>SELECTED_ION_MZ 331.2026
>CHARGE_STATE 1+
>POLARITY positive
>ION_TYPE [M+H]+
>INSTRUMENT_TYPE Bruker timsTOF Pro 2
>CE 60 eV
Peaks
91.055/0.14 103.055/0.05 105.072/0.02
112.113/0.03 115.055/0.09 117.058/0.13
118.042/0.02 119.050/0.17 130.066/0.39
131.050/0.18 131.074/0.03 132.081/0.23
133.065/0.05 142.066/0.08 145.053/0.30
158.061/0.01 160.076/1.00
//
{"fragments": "160.076 C10H10NO+; 145.053 C9H7NO+; 132.081 C9H10N+; 131.050 C9H7O+; 130.066 C9H8N+; 119.050 C8H7O+; 117.058 C8H7N+; 91.055 C7H7+", "formula": "C19H26N2O3", "rdbe": "8", "groups": "amide; lactam; methoxy; benzene ring", "smiles": "c12ccccc1CCN(CC(=O)N1CCCCC(COC)C1)C2=O"}
